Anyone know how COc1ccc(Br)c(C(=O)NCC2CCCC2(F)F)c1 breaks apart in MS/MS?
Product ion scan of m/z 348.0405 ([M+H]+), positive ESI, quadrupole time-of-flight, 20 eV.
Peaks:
- W, <5%: 229.1104 [C14H15NO2+]
- M, 5-30%: 229.9823 [C8H9BrNO2+]; 241.9822 [C9H9BrNO2+]
- S, >30%: 212.9552 [C8H6BrO2+]; 328.0351 [C14H16BrFNO2+]; 348.0421 [C14H17BrF2NO2+]
CCS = 165.2
